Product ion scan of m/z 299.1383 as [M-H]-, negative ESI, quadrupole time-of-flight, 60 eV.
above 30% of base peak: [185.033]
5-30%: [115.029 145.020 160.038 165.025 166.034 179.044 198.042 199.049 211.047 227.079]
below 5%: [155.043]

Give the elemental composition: C15H19F3N2O
SMILES: CC(C)C(=O)Nc1cc(C(F)(F)F)ccc1N1CCCC1
